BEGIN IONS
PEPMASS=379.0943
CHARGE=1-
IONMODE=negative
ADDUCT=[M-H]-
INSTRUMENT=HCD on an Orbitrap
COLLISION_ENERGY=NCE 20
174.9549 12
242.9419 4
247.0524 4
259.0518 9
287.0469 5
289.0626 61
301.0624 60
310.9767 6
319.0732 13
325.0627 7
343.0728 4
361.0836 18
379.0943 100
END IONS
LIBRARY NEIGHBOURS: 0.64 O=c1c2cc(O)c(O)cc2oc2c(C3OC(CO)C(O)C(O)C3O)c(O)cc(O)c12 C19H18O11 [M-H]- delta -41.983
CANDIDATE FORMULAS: C12H17F5N2O6 (+2.4 ppm), C19H21ClO6 (-2.9 ppm), C21H14F6 (+4.2 ppm), C18H18F6S (-4.6 ppm), C12H21ClN6O4S (-4.7 ppm); 84 CHNOPSFCl formulas within 5 ppm
FORMULA: C19H21ClO6
SMILES: OCC1OC(c2ccc(Cl)c(Cc3ccc(O)cc3)c2)C(O)C(O)C1O
